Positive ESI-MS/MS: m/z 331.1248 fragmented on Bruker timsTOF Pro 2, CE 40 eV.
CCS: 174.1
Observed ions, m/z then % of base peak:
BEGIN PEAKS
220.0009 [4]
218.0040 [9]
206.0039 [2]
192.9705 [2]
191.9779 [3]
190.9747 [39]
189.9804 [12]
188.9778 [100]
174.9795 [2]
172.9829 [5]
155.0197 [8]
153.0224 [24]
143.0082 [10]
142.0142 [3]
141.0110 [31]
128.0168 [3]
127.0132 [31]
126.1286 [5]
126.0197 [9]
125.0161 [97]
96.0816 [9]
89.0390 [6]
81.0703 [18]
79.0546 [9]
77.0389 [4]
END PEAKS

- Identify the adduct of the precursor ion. [M+H]+
- Molecular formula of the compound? C15H23ClN2O2S
- Translate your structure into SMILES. Cc1ccc(S(=O)(=O)NCC2(N(C)C)CCCC2)c(Cl)c1
